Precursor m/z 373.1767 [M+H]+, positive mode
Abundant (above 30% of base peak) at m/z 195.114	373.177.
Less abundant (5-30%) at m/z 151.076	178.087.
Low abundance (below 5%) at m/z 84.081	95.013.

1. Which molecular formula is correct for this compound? C20H24N2O5
2. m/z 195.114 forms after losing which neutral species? C10H10O3
3. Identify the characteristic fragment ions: 84.081 = tetrahydropyridinium (piperidine type)
4. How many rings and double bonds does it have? 10
5. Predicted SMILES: COc1ccc(CC(=O)NC2CCN(C(=O)c3ccoc3)CC2)cc1OC
6. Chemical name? 2-(3,4-dimethoxyphenyl)-N-[1-(furan-3-carbonyl)piperidin-4-yl]acetamide
7. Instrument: Bruker timsTOF Pro 2
8. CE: 20 eV
9. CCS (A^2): 176.6
